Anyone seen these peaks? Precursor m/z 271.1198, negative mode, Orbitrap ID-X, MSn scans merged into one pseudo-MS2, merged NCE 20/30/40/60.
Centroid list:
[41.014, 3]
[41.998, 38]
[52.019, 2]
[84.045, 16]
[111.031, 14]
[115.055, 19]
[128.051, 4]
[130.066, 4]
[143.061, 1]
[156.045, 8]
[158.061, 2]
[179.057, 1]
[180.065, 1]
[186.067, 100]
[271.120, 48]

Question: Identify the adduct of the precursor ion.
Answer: [M-H]-
Question: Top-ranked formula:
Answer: C14H16N4O2
Question: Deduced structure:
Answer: O=C(NC(Cc1ccccc1)c1n[nH]c(=O)[nH]1)C1CC1
